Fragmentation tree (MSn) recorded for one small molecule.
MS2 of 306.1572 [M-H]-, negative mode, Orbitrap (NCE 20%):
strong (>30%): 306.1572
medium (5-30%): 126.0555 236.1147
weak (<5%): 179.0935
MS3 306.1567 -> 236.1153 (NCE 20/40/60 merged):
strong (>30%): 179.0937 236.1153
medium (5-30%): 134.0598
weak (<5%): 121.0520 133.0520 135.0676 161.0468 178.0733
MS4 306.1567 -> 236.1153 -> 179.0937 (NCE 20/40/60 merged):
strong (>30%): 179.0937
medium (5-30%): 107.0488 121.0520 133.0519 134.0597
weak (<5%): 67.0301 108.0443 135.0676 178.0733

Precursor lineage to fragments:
C14H20N5O3- -(C4H6O)-> C10H14N5O2- -(C2H3NO)-> C8H11N4O-
{"formula": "C14H21N5O3", "smiles": "CCCC(=O)NCC(=O)Nc1cnc(N2CCOCC2)nc1"}
